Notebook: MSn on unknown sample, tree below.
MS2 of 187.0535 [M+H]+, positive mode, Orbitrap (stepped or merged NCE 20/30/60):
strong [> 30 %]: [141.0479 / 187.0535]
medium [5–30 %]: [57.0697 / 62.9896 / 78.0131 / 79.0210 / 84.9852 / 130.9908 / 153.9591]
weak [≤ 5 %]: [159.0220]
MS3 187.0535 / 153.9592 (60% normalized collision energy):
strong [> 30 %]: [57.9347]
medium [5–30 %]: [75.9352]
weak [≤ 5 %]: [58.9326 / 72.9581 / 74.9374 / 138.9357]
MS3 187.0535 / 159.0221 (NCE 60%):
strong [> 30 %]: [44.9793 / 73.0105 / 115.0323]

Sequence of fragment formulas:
C7H11N2O2S+, minus C2H4 gives C5H7N2O2S+
Question: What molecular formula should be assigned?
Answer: C7H10N2O2S
Question: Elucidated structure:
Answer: CC(C)(C)c1nnc(C(=O)O)s1
